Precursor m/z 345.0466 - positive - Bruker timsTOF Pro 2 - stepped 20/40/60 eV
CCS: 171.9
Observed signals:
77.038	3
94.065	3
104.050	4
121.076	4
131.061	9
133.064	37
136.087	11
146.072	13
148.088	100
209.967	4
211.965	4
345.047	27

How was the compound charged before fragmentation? [M+H]+. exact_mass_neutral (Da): 344.0385. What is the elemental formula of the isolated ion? C14H14BrN6+. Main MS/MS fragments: 148.088 C8H10N3+; 146.072 C8H8N3+; 136.087 C7H10N3+; 133.064 C7H7N3+; 131.061 C8H7N2+. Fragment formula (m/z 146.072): C8H8N3+. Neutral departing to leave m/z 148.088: C6H4BrN3. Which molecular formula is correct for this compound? C14H13BrN6. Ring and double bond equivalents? 11. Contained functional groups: aniline nitrogen, nitrile, pyridine, pyrrolidine, aryl bromide. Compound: 2-[2-(6-aminopyridazin-3-yl)pyrrolidin-1-yl]-5-bromopyridine-3-carbonitrile. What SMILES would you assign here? N#Cc1cc(Br)cnc1N1CCCC1c1ccc(N)nn1.
